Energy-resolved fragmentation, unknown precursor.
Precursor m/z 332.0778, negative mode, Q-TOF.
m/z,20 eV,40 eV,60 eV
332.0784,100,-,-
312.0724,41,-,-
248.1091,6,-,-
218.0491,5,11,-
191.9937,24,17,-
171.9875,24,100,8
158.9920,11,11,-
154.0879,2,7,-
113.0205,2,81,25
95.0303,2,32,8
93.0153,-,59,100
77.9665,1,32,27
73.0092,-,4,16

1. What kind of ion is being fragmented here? [M-H]-
2. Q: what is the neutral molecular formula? C14H17F2NO4S
3. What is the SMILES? O=C(O)C1CCC(CNS(=O)(=O)c2c(F)cccc2F)CC1
